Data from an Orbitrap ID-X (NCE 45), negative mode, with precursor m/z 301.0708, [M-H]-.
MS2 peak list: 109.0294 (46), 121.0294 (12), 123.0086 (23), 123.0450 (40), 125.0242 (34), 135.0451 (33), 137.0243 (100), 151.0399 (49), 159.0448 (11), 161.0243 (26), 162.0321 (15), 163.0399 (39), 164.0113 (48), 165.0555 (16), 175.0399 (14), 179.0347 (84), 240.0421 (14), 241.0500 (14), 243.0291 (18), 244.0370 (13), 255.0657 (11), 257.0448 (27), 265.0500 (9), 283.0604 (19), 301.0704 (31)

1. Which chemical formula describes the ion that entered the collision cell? C16H13O6-
2. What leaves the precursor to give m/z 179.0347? C7H6O2
3. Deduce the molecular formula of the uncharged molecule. C16H14O6
4. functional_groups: phenol; alcohol; benzene ring
5. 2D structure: Oc1cc2c(cc1O)C1c3ccc(O)c(O)c3OCC1(O)C2
6. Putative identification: Hematoxylin
